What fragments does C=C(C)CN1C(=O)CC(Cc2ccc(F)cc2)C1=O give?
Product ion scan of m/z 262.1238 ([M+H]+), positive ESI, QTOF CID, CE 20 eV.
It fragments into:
262.1246 [100] C15H17FNO2+ | 208.0777 [87] C11H11FNO2+ | 163.0563 [35] C10H8FO+ | 191.0510 [14] C11H8FO2+ | 109.0457 [10] C7H6F+ | 72.0821 [8] C4H10N+ | 220.0784 [8] C12H11FNO2+ | 135.0613 [6] C9H8F+ | 234.1299 [5] C14H17FNO+ | 98.0610 [3] C5H8NO+
CCS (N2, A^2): 153.9
